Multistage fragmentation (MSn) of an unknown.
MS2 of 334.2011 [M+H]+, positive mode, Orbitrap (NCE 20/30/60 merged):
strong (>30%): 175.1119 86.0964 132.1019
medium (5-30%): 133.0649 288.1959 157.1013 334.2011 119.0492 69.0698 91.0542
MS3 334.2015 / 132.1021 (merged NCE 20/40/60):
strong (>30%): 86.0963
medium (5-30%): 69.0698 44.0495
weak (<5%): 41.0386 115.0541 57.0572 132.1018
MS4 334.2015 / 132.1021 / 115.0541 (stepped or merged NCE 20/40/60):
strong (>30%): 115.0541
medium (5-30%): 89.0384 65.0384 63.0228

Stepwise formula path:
C19H28NO4+, minus C13H14O2 gives C6H14NO2+
Which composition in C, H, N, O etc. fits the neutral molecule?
C19H27NO4
Compound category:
Carboxylic acids and derivatives
Structure, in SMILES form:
CCC(C)C(NC(=O)Cc1ccc2c(c1)CCC(C)(C)O2)C(=O)O
